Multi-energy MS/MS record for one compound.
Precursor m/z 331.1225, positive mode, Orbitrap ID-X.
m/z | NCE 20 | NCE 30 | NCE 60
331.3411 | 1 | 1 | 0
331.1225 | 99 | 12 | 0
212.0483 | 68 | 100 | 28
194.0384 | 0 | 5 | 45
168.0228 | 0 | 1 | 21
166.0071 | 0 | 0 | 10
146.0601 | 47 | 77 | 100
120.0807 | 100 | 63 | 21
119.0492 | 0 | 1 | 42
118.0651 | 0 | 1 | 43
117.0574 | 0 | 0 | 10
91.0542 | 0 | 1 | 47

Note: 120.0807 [C8H10N+] is the top peak at low CE, replaced by 146.0601 [C9H8NO+] once the energy is high.
Determine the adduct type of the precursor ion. [M+H]+
Which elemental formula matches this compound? C16H18N4O2S
Write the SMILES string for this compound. O=C(Nc1nnc(C2CCOCC2)s1)N1Cc2ccccc2C1
